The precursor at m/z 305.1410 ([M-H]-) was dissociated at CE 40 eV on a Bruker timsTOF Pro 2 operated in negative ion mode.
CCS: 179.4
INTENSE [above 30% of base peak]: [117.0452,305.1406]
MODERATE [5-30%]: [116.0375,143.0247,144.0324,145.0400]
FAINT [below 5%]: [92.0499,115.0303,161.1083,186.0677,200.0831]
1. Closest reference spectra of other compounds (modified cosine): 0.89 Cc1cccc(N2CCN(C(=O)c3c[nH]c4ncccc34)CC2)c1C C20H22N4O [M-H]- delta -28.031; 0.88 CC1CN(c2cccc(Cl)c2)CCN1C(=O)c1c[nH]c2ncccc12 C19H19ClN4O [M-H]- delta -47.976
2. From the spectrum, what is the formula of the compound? C18H18N4O
3. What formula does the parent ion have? C18H17N4O-
4. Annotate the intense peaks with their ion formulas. 144.0324 C8H4N2O-; 117.0452 C7H5N2-; 116.0375 C7H4N2-
5. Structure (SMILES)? c1cccc(N2CCN(C(=O)c3c[nH]c4ncccc34)CC2)c1
6. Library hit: 1-phenyl-4-{1H-pyrrolo[2,3-b]pyridine-3-carbonyl}piperazine
